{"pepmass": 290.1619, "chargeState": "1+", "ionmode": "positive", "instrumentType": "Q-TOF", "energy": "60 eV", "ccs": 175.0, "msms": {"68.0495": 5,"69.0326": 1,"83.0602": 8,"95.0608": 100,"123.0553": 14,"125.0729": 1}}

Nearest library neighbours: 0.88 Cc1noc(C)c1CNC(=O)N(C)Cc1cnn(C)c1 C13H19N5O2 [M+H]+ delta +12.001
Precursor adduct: [M+H]+
If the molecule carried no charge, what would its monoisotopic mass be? 289.1539
Candidate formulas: C14H19N5O2 (+2.6 ppm), C13H23NO6 (+7.2 ppm), C11H23N5O2S (-9.1 ppm); 13 CHNOPSFCl formulas within 10 ppm
Molecular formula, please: C14H19N5O2
Identify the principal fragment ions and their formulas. 123.0553 C6H7N2O+; 95.0608 C5H7N2+; 83.0602 C4H7N2+
Structure, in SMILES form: Cc1cnn(C2C(O)CC2NC(=O)Cc2nc[nH]c2C)c1
